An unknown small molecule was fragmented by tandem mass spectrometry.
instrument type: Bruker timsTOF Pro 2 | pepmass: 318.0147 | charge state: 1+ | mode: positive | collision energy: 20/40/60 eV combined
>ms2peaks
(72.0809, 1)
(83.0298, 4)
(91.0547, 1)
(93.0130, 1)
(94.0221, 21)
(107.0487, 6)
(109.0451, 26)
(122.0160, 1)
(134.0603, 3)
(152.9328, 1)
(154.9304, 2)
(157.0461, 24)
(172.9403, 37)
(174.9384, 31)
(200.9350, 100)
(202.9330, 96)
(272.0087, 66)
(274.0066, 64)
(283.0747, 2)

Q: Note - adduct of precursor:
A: [M+H]+
Q: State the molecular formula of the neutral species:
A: C12H13BrFNO3
Q: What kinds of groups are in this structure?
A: carboxylic acid, amide, benzene ring, aryl fluoride, aryl bromide
Q: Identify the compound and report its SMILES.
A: CC(C)C(NC(=O)c1cc(Br)ccc1F)C(=O)O
